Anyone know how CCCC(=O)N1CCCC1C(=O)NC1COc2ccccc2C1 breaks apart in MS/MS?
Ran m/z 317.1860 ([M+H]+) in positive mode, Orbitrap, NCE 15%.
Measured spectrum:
[
168.1020:100 C9H14NO2+
140.1070:66 C8H14NO+
70.0651:31 C4H8N+
317.1861:8 C18H25N2O3+
247.1442:4 C14H19N2O2+
]
